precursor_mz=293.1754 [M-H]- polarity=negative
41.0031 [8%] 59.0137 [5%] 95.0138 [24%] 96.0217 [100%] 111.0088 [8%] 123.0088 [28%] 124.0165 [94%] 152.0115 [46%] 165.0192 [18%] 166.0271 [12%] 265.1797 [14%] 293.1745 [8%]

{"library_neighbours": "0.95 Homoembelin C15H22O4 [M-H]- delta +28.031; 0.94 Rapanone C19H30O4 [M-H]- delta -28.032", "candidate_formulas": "C15H28F2OS (-0.7 ppm), C17H26O4 (-1.5 ppm), C10H23FN6O3 (+3.8 ppm), C8H20F2N10 (-4.7 ppm); 8 CHNOPSFCl formulas within 5 ppm", "formula": "C17H26O4", "np_class": "Polyketides > Aromatic polyketides", "smiles": "CCCCCCCCCCCC1=C(O)C(=O)C=C(O)C1=O", "name": "Embelin", "instrument": "Orbitrap ID-X", "collision_energy": "60% (normalized)"}
